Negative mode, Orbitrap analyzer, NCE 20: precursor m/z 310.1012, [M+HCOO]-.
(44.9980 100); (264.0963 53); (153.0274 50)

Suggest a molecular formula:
C13H13F2N3O
Annotated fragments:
264.0963 C13H12F2N3O-; 153.0274 C7H3F2N2-
List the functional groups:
amide, benzene ring, imidazole, aryl fluoride
Which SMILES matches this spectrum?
O=C(CCn1cnc2cc(F)c(F)cc21)NC1CC1
